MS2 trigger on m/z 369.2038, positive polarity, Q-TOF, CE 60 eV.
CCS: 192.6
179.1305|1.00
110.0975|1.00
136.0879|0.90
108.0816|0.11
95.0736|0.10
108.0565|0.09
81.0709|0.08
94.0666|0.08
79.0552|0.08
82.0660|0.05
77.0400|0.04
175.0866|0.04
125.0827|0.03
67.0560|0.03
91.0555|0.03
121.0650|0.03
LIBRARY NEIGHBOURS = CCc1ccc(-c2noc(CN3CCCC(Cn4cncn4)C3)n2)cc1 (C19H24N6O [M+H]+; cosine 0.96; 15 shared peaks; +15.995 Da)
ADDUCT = [M+H]+
NEUTRAL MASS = 368.1961
CANDIDATE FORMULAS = C19H24N6O2 (+1.2 ppm), C19H32N2OS2 (+2.5 ppm), C14H24F4N6O (+4.8 ppm), C14H30FN4O4P (-6.4 ppm), C27H25F (+6.8 ppm); 54 CHNOPSFCl formulas within 10 ppm
FORMULA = C19H24N6O2
PRECURSOR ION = C19H25N6O2+
FRAGMENTS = 179.1305 C9H15N4+; 136.0879 C7H10N3+; 110.0975 C7H12N+
DIAGNOSTIC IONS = 77.0400 = phenyl
SMILES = COc1cc(-c2noc(CN3CCCC(Cn4cncn4)C3)n2)ccc1C
